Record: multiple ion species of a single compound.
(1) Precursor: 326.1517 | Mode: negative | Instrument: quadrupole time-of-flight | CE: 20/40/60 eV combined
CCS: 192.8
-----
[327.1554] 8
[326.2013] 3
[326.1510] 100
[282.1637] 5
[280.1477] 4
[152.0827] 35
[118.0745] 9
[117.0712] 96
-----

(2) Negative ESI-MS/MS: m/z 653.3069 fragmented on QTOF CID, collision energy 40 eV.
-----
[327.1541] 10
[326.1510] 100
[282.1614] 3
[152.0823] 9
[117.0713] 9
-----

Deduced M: 327.1590 from 326.1517 as [M-H]-; 327.1571 from 653.3069 as [2M-H]-.
Q: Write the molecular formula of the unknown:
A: C18H21N3O3
Q: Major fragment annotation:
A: from the [M-H]- precursor, 282.1637 C17H20N3O-; 280.1477 C17H18N3O-; 152.0827 C7H10N3O-; 117.0712 C9H9-
Q: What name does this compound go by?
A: rac-(3R,4R)-4-phenyl-1-(1,3,5-trimethyl-1H-pyrazole-4-carbonyl)pyrrolidine-3-carboxylic acid
Q: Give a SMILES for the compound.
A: Cc1nn(C)c(C)c1C(=O)N1CC(C(=O)O)C(c2ccccc2)C1
